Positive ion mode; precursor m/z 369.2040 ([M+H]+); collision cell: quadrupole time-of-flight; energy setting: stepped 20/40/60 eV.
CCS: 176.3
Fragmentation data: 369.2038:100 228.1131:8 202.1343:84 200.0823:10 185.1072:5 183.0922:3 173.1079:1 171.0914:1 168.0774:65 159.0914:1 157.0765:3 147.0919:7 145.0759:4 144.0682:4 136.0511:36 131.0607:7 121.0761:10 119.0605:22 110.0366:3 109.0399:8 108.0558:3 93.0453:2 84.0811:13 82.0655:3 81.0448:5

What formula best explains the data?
C19H24N6O2
Which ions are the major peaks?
202.1343 C12H16N3+; 168.0774 C7H10N3O2+; 136.0511 C6H6N3O+; 119.0605 C7H7N2+; 84.0811 C5H10N+
Class-specific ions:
84.0811 = tetrahydropyridinium (piperidine type)
In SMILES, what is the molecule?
COCCn1cc(NC(=O)N2CCC(c3c[nH]c4ncccc34)CC2)cn1
What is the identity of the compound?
N-[1-(2-methoxyethyl)-1H-pyrazol-4-yl]-4-{1H-pyrrolo[2,3-b]pyridin-3-yl}piperidine-1-carboxamide
